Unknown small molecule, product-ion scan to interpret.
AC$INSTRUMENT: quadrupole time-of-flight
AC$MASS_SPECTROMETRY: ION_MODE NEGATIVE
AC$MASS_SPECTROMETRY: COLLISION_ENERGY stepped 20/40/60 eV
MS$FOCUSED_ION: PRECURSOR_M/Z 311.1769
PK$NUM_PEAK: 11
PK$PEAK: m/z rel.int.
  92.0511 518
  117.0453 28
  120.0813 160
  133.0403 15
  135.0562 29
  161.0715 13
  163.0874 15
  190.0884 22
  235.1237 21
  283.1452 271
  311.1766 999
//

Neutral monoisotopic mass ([M-H]-): 311.1769 + 1.0073 = 312.1842 Da
Taking C19H24N2O2 from the 26 candidates at 10 ppm (+1.3 ppm error, RDBE 9).
Product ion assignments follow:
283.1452 C17H19N2O2-, loss of ethylene (C2H4)
120.0813 C8H10N-, loss of C11H13NO2
92.0511 C6H6N-, loss of C13H17NO2
Bond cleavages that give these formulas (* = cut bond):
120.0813 *c1cc[nH]c1C1CCC1
These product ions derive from Cc1cccc(CC(CO)NC(=O)c2cc[nH]c2C2CCC2)c1, molecular formula C19H24N2O2.
